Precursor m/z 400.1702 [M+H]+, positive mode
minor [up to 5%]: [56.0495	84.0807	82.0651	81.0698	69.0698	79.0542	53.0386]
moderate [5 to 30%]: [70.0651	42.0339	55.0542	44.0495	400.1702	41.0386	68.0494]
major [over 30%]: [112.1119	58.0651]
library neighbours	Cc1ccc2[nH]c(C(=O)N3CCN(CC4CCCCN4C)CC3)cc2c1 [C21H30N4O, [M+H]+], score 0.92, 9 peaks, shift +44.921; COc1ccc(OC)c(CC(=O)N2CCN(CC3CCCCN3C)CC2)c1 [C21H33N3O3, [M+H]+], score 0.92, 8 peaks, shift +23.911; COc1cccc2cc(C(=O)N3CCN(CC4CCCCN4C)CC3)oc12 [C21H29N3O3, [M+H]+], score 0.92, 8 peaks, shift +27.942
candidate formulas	C18H26FN3O4S (+0.3 ppm), C13H27ClFN7O2S (+2.4 ppm), C17H25N3O8 (-3.1 ppm), C19H27FNO5P (+4.6 ppm), C9H25F4N9S2 (+4.7 ppm); 53 CHNOPSFCl formulas within 5 ppm
formula	C18H26FN3O4S
fragments	112.1119 C7H14N+; 70.0651 C4H8N+; 58.0651 C3H8N+
diagnostic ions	84.0807 = tetrahydropyridinium (piperidine type)
smiles	CN1CCCCC1CN1CCN(S(=O)(=O)c2cc(F)cc(C(=O)O)c2)CC1
name	3-fluoro-5-({4-[(1-methylpiperidin-2-yl)methyl]piperazin-1-yl}sulfonyl)benzoic acid
instrument	Orbitrap ID-X, MSn scans merged into one pseudo-MS2
collision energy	NCE 20/30/40/45/60 merged
